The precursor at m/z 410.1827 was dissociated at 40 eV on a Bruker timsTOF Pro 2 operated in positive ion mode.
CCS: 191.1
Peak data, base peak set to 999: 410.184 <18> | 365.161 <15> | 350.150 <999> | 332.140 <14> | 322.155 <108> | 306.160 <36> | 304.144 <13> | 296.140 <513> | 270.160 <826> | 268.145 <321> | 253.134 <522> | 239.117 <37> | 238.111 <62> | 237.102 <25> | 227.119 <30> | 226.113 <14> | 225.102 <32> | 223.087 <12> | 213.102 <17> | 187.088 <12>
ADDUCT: [M+H]+
FORMULA: C21H23N5O4
SMILES: COc1ccccc1-c1ccnc(C2CCN(C(=O)CC3NC(=O)NC3=O)CC2)n1
